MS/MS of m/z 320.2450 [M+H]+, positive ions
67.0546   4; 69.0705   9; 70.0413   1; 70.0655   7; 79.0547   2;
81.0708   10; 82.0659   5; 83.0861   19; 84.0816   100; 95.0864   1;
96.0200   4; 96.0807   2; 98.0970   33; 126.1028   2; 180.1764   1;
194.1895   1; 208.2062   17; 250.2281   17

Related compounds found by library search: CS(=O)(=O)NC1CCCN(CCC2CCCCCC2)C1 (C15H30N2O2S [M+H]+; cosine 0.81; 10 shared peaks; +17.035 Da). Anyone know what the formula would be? C17H29N5O. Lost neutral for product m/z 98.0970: C11H18N4O. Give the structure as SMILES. C(CC1CCCCC1)CN1CCCC(n2cnc(C(N)=O)n2)C1. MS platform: Bruker timsTOF Pro 2. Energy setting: 60 eV. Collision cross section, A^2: 183.8.
